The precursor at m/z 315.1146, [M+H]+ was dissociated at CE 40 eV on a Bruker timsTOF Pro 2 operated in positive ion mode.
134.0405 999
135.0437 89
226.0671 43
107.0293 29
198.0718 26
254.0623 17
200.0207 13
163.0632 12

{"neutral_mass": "314.1067", "candidate_formulas": "C17H15FN2O3 (+2.1 ppm), C14H20Cl2N4 (+2.6 ppm), C10H12F2N8O2 (+7.0 ppm), C15H14F4N2O (+9.9 ppm); 53 CHNOPSFCl formulas within 10 ppm", "formula": "C17H15FN2O3", "fragments": "226.0671 C14H9FNO+, 134.0405 C8H5FN+", "smiles": "N#Cc1cc(F)ccc1COc1ccc(C(=O)NCCO)cc1"}
